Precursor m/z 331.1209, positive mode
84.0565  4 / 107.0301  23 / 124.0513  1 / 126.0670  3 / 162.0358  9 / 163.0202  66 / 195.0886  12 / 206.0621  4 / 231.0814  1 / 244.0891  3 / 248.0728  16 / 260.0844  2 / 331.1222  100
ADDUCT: [M+H]+
NEUTRAL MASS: 330.1128
FORMULA: C16H15FN4O3
SMILES: Cn1cnnc1C1CN(C(=O)c2cc3cc(F)ccc3o2)CCO1
INSTRUMENT: Bruker timsTOF Pro 2
COLLISION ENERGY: stepped 20/40/60 eV
CCS: 172.8
